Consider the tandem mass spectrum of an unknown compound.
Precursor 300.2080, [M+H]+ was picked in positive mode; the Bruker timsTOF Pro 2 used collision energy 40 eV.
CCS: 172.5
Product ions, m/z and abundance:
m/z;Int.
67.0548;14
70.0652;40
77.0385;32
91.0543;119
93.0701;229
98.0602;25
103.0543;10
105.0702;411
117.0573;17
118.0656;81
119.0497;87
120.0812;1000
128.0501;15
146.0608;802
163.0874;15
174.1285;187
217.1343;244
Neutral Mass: 299.1998
Precursor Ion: C18H26N3O+
Fragments: 217.1343 C13H17N2O+; 146.0608 C9H8NO+; 120.0812 C8H10N+; 105.0702 C8H9+; 93.0701 C7H9+
Diagnostic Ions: 91.0543 = benzyl/tropylium, 77.0385 = phenyl, 70.0652 = pyrrolinium (proline/pyrrolidine immonium)
Formula: C18H25N3O
Rdbe: 8
Groups: tertiary amine, urea, benzene ring, pyrrolidine
Smiles: O=C(NCc1ccccc1CN1CCCC1)NC1CC=CC1
